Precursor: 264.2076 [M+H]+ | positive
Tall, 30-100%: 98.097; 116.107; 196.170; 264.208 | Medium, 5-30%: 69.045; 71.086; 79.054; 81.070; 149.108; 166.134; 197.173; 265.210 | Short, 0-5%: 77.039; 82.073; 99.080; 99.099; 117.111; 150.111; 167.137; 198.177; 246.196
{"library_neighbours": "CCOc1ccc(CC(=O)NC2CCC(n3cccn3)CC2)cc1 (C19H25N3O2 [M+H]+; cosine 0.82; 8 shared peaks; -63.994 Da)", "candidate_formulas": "C15H25N3O (+2.1 ppm), C12H26FN3O2 (-2.2 ppm), C13H30NO2P (-4.2 ppm), C8H22FN9 (+8.0 ppm); 5 CHNOPSFCl formulas within 10 ppm", "formula": "C15H25N3O", "rdbe": "5", "groups": "amide, pyrazole", "smiles": "CCC(CC)C(=O)NC1CCCCC1n1cccn1", "instrument": "Bruker timsTOF Pro 2", "collision_energy": "20/40/60 eV combined", "ccs": "160.5"}
